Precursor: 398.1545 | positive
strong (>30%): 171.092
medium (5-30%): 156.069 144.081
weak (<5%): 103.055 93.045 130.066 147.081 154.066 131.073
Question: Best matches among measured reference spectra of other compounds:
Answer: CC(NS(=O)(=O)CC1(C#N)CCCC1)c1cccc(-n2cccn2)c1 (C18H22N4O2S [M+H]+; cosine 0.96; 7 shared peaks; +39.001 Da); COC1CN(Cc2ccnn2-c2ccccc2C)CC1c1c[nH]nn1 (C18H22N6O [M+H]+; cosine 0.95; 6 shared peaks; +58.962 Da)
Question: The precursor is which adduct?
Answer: [M+H]+
Question: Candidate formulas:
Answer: C17H22F2N5O2P (-1.7 ppm), C21H23N3O3S (+3.0 ppm), C13H19N9O6 (+3.5 ppm), C19H22F3N3OS (+9.2 ppm); 119 CHNOPSFCl formulas within 10 ppm
Question: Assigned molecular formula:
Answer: C21H23N3O3S
Question: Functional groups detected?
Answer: sulfonamide, benzene ring, pyrazole
Question: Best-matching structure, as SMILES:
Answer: c1c(CCS(=O)(=O)NC(C)c2ccccc2-n2cccn2)ccc2c1CCO2
Question: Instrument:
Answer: Bruker timsTOF Pro 2
Question: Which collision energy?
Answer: 40 eV
Question: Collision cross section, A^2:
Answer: 187.4
